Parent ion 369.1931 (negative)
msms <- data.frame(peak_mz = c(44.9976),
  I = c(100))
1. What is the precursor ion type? [M+HCOO]-
2. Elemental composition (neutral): C19H24N4O
3. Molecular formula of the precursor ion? C20H25N4O3-
4. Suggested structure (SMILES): O=C(NCCCc1ccccc1)NC1CCN(c2ccccn2)C1
5. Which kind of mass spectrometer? Orbitrap ID-X
6. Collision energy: NCE 60
